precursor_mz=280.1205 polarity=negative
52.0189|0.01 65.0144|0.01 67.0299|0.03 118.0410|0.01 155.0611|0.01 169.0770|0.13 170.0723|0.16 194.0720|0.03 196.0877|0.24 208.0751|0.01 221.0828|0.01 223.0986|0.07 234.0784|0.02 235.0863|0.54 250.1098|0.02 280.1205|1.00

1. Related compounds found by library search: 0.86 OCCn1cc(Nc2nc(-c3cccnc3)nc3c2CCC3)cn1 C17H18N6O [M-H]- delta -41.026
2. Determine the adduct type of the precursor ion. [M-H]-
3. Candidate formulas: C15H15N5O (+0.4 ppm), C7H17ClFN9 (-0.6 ppm), C7H16F5N5O (+1.0 ppm), C12H24FNOS2 (-2.0 ppm); 7 CHNOPSFCl formulas within 5 ppm
4. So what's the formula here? C15H15N5O
5. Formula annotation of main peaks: 170.0723 C10H8N3-, 67.0299 C3H3N2-
6. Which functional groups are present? alcohol, benzene ring, pyrazole, pyrimidine
7. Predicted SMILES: OCCn1cc(Nc2ccnc(-c3ccccc3)n2)cn1
8. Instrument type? Orbitrap ID-X, MSn scans merged into one pseudo-MS2
9. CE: merged NCE 20/40/45/60
